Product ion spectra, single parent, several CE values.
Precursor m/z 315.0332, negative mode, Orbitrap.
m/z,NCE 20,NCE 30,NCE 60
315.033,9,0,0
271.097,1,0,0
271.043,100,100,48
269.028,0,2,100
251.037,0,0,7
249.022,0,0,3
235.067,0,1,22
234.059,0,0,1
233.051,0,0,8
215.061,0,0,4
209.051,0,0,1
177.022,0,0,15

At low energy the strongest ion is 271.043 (C15H9ClFN2-), but at high energy 269.028 (C15H7ClFN2-) outgrows it.
Question: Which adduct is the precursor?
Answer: [M-H]-
Question: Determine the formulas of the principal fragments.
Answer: 271.043 C15H9ClFN2-, 269.028 C15H7ClFN2-, 235.067 C15H8FN2-, 177.022 C9H6ClN2-
Question: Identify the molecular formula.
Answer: C16H10ClFN2O2
Question: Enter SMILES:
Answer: O=C(O)c1cc(Nc2ccc(F)cc2)c2cccc(Cl)c2n1
